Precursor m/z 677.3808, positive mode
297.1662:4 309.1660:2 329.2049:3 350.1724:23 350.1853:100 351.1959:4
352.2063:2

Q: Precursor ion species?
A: [2M+Na]+
Q: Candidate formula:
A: C19H25N3O2
Q: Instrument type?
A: Bruker timsTOF Pro 2
Q: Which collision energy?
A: 20 eV
Q: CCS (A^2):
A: 256.2
